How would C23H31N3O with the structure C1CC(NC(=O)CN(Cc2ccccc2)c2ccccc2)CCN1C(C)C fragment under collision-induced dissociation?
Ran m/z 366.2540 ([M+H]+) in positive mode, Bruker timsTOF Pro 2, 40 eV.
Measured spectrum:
big peaks (30-100%): 91.055; 126.129; 169.134; 196.113
mid-size peaks (5-30%): 84.082; 124.113; 260.177; 366.255
CCS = 189.8
